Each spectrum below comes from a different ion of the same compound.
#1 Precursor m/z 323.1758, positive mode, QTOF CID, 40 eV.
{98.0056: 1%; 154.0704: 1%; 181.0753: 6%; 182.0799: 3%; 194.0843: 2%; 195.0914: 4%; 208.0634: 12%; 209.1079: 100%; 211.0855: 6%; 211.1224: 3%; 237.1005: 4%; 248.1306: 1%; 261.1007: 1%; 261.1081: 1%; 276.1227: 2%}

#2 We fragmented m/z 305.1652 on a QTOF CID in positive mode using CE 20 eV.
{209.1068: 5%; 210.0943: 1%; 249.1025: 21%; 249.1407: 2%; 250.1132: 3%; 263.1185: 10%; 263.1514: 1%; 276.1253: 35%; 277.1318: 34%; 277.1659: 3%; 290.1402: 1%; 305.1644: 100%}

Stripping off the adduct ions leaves 340.1791 from 323.1758 as [M+H-H2O]+, 340.1791 from 305.1652 as [M+H-2H2O]+.
Neutral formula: C20H24N2O3. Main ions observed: from the [M+H-2H2O]+ precursor, 277.1318 C18H17N2O+, 276.1253 C18H16N2O+, 263.1185 C17H15N2O+, 249.1025 C16H13N2O+, 209.1068 C14H13N2+. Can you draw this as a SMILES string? CCn1c2ccccc2c2cc(NC(=O)C(O)C(C)(O)CC)ccc21.
